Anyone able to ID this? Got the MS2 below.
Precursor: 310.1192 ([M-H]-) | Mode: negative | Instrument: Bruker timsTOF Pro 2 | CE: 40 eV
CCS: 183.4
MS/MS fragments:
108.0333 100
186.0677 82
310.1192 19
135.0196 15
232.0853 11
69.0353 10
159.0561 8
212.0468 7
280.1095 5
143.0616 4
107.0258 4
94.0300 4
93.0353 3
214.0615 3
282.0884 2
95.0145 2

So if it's [M-H]-, the molecule itself is 310.1192 + 1.0073 = 311.1265 Da.
We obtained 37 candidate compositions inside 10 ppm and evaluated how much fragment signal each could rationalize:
C12H18ClN7O +1.1 ppm, 100%
C17H17N3O3 -1.7 ppm, 100%
C11H18N7O2P +1.7 ppm, 97%
C10H14FN9O2 +3.3 ppm, 100%
C10H17N9OS -3.9 ppm, 99%
Tie-break: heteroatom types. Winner C17H17N3O3 (-1.7 ppm, RDBE 11); runner-up C12H18ClN7O needs more element kinds.
Main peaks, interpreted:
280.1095 C16H14N3O2-, loss of formaldehyde (CH2O)
212.0468 C11H6N3O2-, loss of C6H10O
186.0677 C10H8N3O-, loss of C7H8O2
159.0561 C9H7N2O-, loss of C8H9NO2
135.0196 C6H3N2O2-, loss of C11H13NO
108.0333 C5H4N2O-, loss of C12H12NO2
69.0353 C4H5O-, loss of C13H11N3O2
Candidate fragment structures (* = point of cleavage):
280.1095 *CCC1C(*)C1C(=O)Nc1ccc(Oc2cccnc2)nc1
212.0468 *C(=O)Nc1ccc(Oc2cccnc2)nc1
186.0677 *Nc1ccc(Oc2cccnc2)nc1
135.0196 *Oc1ccc(NC(*)=O)cn1
The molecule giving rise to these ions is O=C(Nc1ccc(Oc2cccnc2)nc1)C1C2CCCOC21 (C17H17N3O3).
